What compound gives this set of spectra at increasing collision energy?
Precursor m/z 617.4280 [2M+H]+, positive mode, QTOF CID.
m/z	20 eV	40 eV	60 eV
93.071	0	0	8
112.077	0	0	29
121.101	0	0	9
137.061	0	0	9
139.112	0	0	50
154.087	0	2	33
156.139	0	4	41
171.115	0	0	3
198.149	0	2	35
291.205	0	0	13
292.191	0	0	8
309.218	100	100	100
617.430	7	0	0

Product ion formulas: 309.218 C17H29N2O3+; 291.205 C17H27N2O2+; 198.149 C11H20NO2+; 156.139 C9H18NO+; 154.087 C8H12NO2+; 139.112 C9H15O+; 112.077 C6H10NO+. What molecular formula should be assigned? C17H28N2O3. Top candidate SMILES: C12OCCCC1C(NC(=O)CC1CCCCC(=O)N1)C2(C)C.
